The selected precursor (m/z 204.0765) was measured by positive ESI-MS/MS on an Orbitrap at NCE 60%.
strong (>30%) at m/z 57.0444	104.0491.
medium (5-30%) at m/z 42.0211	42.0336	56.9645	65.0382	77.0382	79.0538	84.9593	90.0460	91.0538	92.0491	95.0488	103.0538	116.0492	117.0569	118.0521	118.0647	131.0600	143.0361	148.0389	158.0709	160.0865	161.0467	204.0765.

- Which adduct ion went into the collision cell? [M+H]+
- Neutral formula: C10H9N3O2
- Compound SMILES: Cn1ncnc1-c1ccc(C(=O)O)cc1
